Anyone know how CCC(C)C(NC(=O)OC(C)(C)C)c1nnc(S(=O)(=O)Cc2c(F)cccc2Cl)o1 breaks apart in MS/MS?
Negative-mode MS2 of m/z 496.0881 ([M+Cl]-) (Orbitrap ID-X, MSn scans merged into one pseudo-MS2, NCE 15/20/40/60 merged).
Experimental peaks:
41.9982(84) [CNO-] | 180.0772(13) [C8H10N3O2-] | 254.1491(100) | 460.1088(25)
